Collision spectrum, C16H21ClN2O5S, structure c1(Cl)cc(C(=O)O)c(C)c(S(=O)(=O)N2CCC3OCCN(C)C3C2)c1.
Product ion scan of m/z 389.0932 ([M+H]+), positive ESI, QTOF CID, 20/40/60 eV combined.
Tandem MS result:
faint (below 5%) at m/z 128.1072.
moderate (5-30%) at m/z 88.0759,98.0605,112.0762,126.0920,155.1184.
intense (above 30% of base peak) at m/z 113.0841,389.0943.
Ion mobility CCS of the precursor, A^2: 192.7
